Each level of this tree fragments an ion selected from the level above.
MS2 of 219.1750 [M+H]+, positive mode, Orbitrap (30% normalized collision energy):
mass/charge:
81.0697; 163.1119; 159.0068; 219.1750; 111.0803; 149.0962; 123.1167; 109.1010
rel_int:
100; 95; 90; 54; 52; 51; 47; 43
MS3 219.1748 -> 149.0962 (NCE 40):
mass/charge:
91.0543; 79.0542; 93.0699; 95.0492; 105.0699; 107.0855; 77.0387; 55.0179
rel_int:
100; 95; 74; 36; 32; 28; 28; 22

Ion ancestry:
C15H23O+ -(C5H10)-> C10H13O+
Question: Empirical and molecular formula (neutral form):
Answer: C15H22O
Question: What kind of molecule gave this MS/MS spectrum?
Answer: Lipids and lipid-like molecules > Prenol lipids > Sesquiterpenoids
Question: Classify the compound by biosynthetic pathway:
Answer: Terpenoids; Sesquiterpenoids
Question: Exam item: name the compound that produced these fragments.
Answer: Nootkatone
Question: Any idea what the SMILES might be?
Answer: C=C(C)C1CCC2=CC(=O)CC(C)C2(C)C1
Question: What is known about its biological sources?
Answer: Cyperus rotundus, Citrus maxima, Alpinia oxyphylla and others
